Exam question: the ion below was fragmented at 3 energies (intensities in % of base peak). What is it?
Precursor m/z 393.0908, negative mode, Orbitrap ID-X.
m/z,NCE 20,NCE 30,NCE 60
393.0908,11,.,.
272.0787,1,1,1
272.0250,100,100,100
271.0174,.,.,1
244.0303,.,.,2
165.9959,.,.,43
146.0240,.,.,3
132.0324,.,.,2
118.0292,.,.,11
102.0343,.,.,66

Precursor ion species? [M-H]-. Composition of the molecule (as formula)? C21H18N2O4S. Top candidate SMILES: COc1ccc(CN(C2=NS(=O)(=O)c3ccccc32)c2ccc(O)cc2)cc1.
